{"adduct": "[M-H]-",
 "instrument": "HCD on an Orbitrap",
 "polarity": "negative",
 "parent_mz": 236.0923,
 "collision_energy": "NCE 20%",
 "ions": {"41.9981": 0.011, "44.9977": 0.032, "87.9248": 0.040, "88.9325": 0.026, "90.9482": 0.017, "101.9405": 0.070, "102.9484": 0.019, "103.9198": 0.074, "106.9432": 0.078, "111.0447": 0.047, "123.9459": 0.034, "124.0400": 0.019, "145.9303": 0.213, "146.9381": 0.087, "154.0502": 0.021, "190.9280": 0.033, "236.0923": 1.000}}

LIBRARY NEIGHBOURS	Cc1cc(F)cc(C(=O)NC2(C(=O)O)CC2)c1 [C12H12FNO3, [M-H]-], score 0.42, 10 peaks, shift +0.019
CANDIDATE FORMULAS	C7H16ClN5O2 (+1.4 ppm), C6H16N5O3P (+2.1 ppm), C12H15NO4 (-2.2 ppm); 5 CHNOPSFCl formulas within 5 ppm
FORMULA	C12H15NO4
RDBE	6
SMILES	C1CC(C(=O)O)CC1NC(=O)c1occc1C
